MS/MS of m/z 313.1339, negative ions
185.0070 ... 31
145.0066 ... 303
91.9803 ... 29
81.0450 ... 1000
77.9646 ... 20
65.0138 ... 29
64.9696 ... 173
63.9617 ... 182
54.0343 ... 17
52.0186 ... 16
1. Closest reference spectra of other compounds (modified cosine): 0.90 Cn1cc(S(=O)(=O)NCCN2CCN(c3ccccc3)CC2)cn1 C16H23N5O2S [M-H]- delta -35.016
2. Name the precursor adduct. [M-H]-
3. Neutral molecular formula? C13H22N4O3S
4. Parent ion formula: C13H21N4O3S-
5. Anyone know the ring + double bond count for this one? 5
6. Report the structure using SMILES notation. Cn1cc(S(=O)(=O)NCC2(N3CCOCC3)CCC2)cn1
7. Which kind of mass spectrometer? Orbitrap ID-X
8. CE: NCE 60%
